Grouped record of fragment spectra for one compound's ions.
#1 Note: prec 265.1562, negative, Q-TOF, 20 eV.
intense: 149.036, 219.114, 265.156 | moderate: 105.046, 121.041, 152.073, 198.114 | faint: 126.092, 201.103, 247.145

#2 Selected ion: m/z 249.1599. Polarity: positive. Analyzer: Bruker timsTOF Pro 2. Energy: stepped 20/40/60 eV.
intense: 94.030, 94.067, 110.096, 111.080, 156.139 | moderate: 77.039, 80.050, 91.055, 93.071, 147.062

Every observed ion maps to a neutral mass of 266.1635 from 265.1562 as [M-H]-, 266.1632 from 249.1599 as [M+H-H2O]+.
formula: C14H22N2O3
fragments: from the [M-H]- precursor, 219.114 C12H15N2O2-, 198.114 C10H16NO3-, 152.073 C8H10NO2-, 149.036 C7H5N2O2-, 121.041 C6H5N2O-
smiles: CCOC1CC(O)(CNC(=O)c2ccc[nH]2)C1(C)C
